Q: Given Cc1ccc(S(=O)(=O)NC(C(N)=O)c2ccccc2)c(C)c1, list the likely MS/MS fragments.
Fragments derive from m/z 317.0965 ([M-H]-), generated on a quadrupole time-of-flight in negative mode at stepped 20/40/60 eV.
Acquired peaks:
Mass | Height | label
63.962 | 3 | O2S-
105.071 | 20 | C8H9-
169.033 | 100 | C8H9O2S-
274.091 | 99 | C15H16NO2S-
317.096 | 31 | C16H17N2O3S-
CCS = 170.9
